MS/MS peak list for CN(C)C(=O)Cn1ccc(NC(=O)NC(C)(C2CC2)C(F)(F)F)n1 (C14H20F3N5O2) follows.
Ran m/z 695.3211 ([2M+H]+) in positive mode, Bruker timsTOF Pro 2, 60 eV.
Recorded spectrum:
195.088 100; 217.072 42; 96.056 6; 86.060 4; 219.069 4
CCS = 245.6
